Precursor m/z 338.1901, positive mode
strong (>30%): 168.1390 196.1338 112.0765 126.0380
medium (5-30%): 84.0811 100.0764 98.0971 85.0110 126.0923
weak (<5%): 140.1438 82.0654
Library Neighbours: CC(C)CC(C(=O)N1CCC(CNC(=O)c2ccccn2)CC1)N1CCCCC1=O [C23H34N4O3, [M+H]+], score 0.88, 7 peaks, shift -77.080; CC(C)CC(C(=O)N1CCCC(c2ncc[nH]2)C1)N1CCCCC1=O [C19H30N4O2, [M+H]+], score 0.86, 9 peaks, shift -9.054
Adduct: [M+H]+
Formula: C17H27N3O2S
Fragments: 196.1338 C11H18NO2+; 168.1390 C10H18NO+; 112.0765 C6H10NO+
Smiles: Cc1nc(C)c(CNC(=O)C(CC(C)C)N2CCCCC2=O)s1
Instrument: Bruker timsTOF Pro 2
Collision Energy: 20/40/60 eV combined
Ccs: 184.3
